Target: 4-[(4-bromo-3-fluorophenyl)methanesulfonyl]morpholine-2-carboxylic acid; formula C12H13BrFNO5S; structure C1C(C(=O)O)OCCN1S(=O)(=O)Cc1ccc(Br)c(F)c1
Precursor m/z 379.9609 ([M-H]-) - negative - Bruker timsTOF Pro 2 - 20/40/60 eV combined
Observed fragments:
78.919 (5) "Br-"
91.982 (3) "CH2NO2S-"
130.051 (28) "C5H8NO3-"
214.951 (7)
249.910 (4)
288.005 (5)
291.945 (25) "C9H8BrFNO2S-"
300.005 (21)
335.972 (36) "C11H12BrFNO3S-"
379.961 (100) "C12H12BrFNO5S-"
Collision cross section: 167.5
